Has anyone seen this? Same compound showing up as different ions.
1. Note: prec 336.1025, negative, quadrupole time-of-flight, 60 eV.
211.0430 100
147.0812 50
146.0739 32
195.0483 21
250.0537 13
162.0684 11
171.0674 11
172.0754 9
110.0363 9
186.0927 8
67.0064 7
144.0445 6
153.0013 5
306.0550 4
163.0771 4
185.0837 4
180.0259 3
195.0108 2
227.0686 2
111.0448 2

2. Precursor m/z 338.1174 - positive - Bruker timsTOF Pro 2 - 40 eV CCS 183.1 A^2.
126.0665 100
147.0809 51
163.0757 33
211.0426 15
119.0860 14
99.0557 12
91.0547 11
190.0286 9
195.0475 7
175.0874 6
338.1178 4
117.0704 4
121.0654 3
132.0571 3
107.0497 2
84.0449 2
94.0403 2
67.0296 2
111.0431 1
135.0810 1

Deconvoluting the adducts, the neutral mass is 337.1098 from 336.1025 as [M-H]-, 337.1101 from 338.1174 as [M+H]+.
- What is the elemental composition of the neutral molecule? C15H19N3O4S
- Annotate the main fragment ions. from the [M-H]- precursor, 211.0430 C10H11O3S-; 195.0483 C10H11O2S-; 153.0013 C7H5O2S-; 147.0812 C10H11O-; 110.0363 C4H4N3O-
- Putative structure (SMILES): COc1cc(NS(=O)(=O)c2ccc3c(c2)CC(C)(C)O3)n(C)n1
